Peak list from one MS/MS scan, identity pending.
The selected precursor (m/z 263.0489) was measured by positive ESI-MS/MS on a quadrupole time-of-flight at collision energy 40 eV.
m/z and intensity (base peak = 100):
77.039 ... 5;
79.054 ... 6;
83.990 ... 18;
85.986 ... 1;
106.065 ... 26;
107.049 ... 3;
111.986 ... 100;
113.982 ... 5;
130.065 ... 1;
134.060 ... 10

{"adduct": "[M+H]+", "formula": "C12H10N2O3S", "smiles": "s1cnc(C(=O)Nc2cc(C(=O)O)ccc2C)c1"}
